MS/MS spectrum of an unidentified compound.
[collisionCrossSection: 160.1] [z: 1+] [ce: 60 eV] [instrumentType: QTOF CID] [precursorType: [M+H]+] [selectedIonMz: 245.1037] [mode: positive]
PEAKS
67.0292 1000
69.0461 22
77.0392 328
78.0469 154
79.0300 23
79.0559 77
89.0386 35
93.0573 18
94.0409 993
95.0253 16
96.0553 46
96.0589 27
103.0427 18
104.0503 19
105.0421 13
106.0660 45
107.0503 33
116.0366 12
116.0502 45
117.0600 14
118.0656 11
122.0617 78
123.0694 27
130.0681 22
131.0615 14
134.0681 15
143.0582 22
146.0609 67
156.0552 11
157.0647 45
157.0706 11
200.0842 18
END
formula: C12H12N4O2
smiles: Cc1ccc(NC(=O)c2nccnc2N)c(O)c1
